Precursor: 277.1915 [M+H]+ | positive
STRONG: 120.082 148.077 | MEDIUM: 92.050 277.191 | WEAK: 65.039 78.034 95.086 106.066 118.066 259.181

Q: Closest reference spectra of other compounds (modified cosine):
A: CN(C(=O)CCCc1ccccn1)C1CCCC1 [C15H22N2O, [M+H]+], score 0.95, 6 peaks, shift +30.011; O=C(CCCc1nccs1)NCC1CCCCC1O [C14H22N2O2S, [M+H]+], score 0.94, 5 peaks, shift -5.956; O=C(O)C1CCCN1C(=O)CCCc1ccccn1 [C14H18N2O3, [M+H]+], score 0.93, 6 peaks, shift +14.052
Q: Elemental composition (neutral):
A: C16H24N2O2
Q: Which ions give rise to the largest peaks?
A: 259.181 C16H23N2O+, 148.077 C9H10NO+, 120.082 C8H10N+, 92.050 C6H6N+, 78.034 C5H4N+
Q: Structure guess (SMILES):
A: O=C(CCCc1ccccn1)NCC1CCCCC1O
Q: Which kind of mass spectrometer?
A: Bruker timsTOF Pro 2
Q: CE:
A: 20/40/60 eV combined
Q: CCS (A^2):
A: 169.9
